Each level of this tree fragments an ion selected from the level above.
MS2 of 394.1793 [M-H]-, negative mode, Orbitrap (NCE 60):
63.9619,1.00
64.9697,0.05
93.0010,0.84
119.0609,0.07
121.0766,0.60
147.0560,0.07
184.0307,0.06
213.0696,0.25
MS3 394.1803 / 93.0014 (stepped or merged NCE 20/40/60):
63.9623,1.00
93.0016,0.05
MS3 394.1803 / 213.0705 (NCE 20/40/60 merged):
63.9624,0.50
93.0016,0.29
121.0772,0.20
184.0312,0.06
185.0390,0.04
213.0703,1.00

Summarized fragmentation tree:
C19H28N3O4S-, minus C17H23N3O2 gives C2H5O2S-
C19H28N3O4S-, minus C10H15NO2 gives C9H13N2O2S-
Q: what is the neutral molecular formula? C19H29N3O4S. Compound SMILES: CCS(=O)(=O)Nc1ccc(NC(=O)NC2C(C)C(OC)C23CCC3)cc1C.
